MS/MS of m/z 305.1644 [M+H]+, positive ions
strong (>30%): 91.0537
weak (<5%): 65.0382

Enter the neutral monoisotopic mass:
304.1576
Which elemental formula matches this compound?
C20H20N2O
Which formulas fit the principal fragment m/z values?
91.0537 C7H7+
Notable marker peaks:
91.0537 = benzyl/tropylium
Structure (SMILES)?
Cc1cc(NCc2ccccc2)cc(=O)n1Cc1ccccc1
Instrument:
Orbitrap ID-X
Which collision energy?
NCE 60
